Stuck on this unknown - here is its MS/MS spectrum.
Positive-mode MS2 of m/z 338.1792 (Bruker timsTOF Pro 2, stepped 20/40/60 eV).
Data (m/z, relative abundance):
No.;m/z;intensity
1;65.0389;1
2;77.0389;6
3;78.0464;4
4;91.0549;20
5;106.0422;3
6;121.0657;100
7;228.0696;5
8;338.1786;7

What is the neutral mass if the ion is [M+H]+? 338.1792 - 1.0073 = 337.1719 Da.
Formula: C18H27NO3S, +2.3 ppm, RDBE 6 (one of 29 candidates at 10 ppm).
Observed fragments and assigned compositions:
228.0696 C10H14NO3S+, loss of C8H14
121.0657 C8H9O+, loss of C10H19NO2S
91.0549 C7H7+, loss of C11H21NO3S; benzyl/tropylium
78.0464 C6H6+, loss of C12H22NO3S
77.0389 C6H5+, loss of C12H23NO3S; phenyl
Possible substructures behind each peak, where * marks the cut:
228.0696 *NC(=O)CS(=O)Cc1cccc(OC)c1
121.0657 *Cc1cccc(OC)c1
91.0549 *Cc1cccc(*)c1
78.0464 *c1cccc(*)c1
So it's COc1cccc(CS(=O)CC(=O)NC2CCCCCCC2)c1, which fits C18H27NO3S.
